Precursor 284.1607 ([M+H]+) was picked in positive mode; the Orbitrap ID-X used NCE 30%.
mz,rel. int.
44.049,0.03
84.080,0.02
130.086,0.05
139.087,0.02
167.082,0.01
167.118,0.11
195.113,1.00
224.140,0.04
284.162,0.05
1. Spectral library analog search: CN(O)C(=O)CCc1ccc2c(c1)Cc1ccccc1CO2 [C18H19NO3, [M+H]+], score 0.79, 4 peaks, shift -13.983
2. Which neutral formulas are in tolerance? C13H21N3O4 (+0.8 ppm), C13H27ClFNS (-0.9 ppm), C11H23F2N3OS (+1.5 ppm), C10H22FN3O5 (-3.3 ppm); 7 CHNOPSFCl formulas within 5 ppm
3. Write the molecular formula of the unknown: C13H21N3O4
4. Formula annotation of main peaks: 224.140 C11H18N3O2+, 195.113 C10H15N2O2+, 167.118 C9H15N2O+, 130.086 C6H12NO2+, 44.049 C2H6N+
5. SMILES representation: COCC(=O)NCCCN1C(=O)NC2(CCCC2)C1=O
